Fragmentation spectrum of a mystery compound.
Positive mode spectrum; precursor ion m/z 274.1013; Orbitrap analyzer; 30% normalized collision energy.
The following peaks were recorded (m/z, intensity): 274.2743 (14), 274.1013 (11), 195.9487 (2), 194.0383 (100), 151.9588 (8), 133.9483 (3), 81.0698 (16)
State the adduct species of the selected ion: [M+H-H2O]+. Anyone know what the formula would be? C14H17N3O2S. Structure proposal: CSc1ncc2ccc(=O)n(C3CCCC3(C)O)c2n1. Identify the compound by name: 8-((1S,2S)-2-Hydroxy-2-methylcyclopentyl)-2-(methylthio)pyrido[2,3-d]pyrimidin-7(8H)-one.
